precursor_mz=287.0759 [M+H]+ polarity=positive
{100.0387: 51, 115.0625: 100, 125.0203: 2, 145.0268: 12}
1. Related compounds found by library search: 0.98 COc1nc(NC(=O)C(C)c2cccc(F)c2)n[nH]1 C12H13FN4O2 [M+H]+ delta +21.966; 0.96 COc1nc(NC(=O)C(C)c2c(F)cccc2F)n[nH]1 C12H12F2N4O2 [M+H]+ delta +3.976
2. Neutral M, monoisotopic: 286.0678
3. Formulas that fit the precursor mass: C15H17Cl2F (-1.8 ppm), C11H9F3N4O2 (+3.0 ppm), C9H6N10O2 (+3.9 ppm), C11H17F3OS2 (+4.7 ppm), C8H13F3N4O2S (-8.8 ppm); 39 CHNOPSFCl formulas within 10 ppm
4. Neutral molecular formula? C11H9F3N4O2
5. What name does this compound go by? N-(5-methoxy-1H-1,2,4-triazol-3-yl)-2-(2,4,5-trifluorophenyl)acetamide
6. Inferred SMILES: COc1nc(NC(=O)Cc2cc(F)c(F)cc2F)n[nH]1
7. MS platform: Bruker timsTOF Pro 2
8. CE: 20/40/60 eV combined
